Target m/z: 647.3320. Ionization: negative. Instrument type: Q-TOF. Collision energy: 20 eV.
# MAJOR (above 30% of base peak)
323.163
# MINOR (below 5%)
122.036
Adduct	[2M-H]-
Formula	C17H20N6O
Precursor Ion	C34H39N12O2-
Fragments	323.163 C17H19N6O-
Smiles	N#Cc1ccccc1N1CCCN(C(=O)NCc2cc[nH]n2)CC1
